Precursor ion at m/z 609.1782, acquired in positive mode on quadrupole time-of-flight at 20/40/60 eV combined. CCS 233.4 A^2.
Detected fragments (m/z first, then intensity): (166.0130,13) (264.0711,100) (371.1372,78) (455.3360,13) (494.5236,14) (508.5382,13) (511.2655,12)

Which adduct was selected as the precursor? [2M+Na]+
Which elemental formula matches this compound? C14H16ClN3O2
